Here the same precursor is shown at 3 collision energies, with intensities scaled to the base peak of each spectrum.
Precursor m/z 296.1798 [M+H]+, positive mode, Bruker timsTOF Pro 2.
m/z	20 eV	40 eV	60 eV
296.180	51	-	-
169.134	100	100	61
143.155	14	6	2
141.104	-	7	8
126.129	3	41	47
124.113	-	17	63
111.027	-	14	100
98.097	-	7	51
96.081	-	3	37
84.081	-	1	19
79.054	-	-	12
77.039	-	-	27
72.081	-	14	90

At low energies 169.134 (C9H17N2O+) dominates the spectrum; 111.027 (C6H7S+) does so at high energies.
- Fragmentation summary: 169.134 C9H17N2O+, 143.155 C8H19N2+, 126.129 C8H16N+, 124.113 C8H14N+, 111.027 C6H7S+, 98.097 C6H12N+, 96.081 C6H10N+, 84.081 C5H10N+
- Provide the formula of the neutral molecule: C15H25N3OS
- Canonical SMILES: CCN1CCCC(CNC(=O)NCCc2cccs2)C1
- Name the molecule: 1-[(1-ethylpiperidin-3-yl)methyl]-3-[2-(thiophen-2-yl)ethyl]urea
